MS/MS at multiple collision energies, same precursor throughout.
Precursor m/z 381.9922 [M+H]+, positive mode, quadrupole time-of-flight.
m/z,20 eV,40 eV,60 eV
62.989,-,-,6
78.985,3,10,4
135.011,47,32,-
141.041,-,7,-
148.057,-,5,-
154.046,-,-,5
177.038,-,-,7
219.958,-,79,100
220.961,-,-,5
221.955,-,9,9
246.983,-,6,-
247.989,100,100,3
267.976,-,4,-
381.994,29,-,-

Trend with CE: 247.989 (C9H9BrF2N+) dominant early, 219.958 (C7H5BrF2N+) dominant late.
Fragments	247.989 C9H9BrF2N+, 219.958 C7H5BrF2N+, 135.011 C4H7O3S+, 78.985 CH3O2S+
Formula	C13H14BrF2NO3S
Name	1-(5-bromo-6,8-difluoro-1,2,3,4-tetrahydroquinolin-1-yl)-2-methanesulfonylpropan-1-one
Smiles	CC(C(=O)N1CCCc2c(Br)c(F)cc(F)c21)S(C)(=O)=O
